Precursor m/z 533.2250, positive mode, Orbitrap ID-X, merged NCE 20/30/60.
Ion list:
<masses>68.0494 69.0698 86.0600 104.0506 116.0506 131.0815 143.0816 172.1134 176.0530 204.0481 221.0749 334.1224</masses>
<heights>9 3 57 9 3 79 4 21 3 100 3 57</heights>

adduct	[M+H]+
candidate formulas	C24H35F6O4P (0.0 ppm), C25H34FN6O2PS (-1.6 ppm), C19H33N8O8P (+3.4 ppm), C26H33FN4O5S (+4.0 ppm), C18H29FN10O8 (+4.4 ppm); 207 CHNOPSFCl formulas within 5 ppm
formula	C26H33FN4O5S
fragments	204.0481 C11H10NOS+, 131.0815 C5H11N2O2+, 86.0600 C4H8NO+
groups	amide, phenol, alcohol, benzene ring, pyrrolidine, thiazole
smiles	Cc1ncsc1-c1ccc(CNC(=O)C2CC(O)CN2C(=O)C(NC(=O)C2(F)CC2)C(C)(C)C)c(O)c1
